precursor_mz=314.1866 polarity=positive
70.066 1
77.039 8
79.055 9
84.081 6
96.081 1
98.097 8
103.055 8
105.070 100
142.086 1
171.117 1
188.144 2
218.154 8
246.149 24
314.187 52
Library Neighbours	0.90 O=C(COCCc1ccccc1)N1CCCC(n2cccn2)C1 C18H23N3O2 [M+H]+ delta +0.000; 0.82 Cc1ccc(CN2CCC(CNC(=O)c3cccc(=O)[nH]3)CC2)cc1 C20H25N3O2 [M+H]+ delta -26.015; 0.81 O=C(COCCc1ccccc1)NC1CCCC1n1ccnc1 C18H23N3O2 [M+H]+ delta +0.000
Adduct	[M+H]+
Formula	C18H23N3O2
Fragments	246.149 C15H20NO2+; 218.154 C14H20NO+; 105.070 C8H9+; 103.055 C8H7+; 98.097 C6H12N+; 84.081 C5H10N+; 79.055 C6H7+; 77.039 C6H5+
Groups	amide, benzene ring, piperidine, imidazole
Smiles	O=C(COCCc1ccccc1)N1CCCC(n2ccnc2)C1
Instrument	Bruker timsTOF Pro 2
Collision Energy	20/40/60 eV combined
Ccs	168.0
